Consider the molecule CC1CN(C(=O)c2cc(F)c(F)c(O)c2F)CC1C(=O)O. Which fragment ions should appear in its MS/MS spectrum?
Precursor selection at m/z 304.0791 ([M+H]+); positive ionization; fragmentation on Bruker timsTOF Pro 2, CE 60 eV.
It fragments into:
[175.0013, 25%] (C7H2F3O2+)
[147.0060, 27%] (C6H2F3O+)
[119.0105, 100%] (C5H2F3+)
[99.0040, 5%] (C5HF2+)
[92.9953, 4%]
[75.0038, 7%]
[68.9947, 13%]
